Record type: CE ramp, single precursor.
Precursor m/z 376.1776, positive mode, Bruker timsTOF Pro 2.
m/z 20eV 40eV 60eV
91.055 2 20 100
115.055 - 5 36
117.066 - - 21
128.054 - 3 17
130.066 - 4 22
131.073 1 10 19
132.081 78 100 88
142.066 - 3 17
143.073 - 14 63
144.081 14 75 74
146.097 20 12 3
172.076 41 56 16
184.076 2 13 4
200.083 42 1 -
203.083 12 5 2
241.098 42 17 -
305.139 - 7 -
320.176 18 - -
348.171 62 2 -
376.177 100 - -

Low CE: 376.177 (C21H22N5O2+) most intense. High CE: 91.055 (C7H7+) most intense.
{"adduct": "[M+H]+", "fragments": "203.083 C11H11N2O2+, 200.083 C11H10N3O+, 144.081 C10H10N+, 143.073 C10H9N+, 142.066 C10H8N+, 132.081 C9H10N+, 131.073 C9H9N+, 130.066 C9H8N+", "formula": "C21H21N5O2", "smiles": "Cc1ccc(-n2nnc(C(=O)Nc3ccc4c(c3)C(=O)N(C)CC4)c2C)cc1"}
